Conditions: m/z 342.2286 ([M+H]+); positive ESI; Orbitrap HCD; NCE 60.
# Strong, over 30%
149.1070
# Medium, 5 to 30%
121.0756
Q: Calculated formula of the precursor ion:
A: C19H28N5O+
Q: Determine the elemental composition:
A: C19H27N5O
Q: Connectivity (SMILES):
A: Cn1nc2c(c1CN1CCC(COc3cnccn3)CC1)CCCC2
